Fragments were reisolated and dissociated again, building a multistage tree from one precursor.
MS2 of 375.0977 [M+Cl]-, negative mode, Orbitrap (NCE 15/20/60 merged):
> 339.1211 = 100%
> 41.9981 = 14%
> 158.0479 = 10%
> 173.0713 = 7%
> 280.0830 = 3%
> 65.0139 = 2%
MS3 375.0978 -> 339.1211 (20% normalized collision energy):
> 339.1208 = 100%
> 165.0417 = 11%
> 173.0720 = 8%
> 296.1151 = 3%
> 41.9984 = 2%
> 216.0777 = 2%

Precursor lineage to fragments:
C16H16ClN6O3- -(ClH)-> C16H15N6O3-
What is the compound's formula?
C16H16N6O3
Proposed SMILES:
COc1cccc(-c2cc(C(=O)Nc3cnn(CC(N)=O)c3)[nH]n2)c1
